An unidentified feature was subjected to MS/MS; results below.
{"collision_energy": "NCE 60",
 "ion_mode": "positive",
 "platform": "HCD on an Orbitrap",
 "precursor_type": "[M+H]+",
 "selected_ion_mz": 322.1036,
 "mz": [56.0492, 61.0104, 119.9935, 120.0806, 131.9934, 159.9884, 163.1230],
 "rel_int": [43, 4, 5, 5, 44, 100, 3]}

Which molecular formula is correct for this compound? C15H19N3OS2. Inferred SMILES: N1(c2ccccc2)CCN(C(=O)CSC2=NCCS2)CC1.
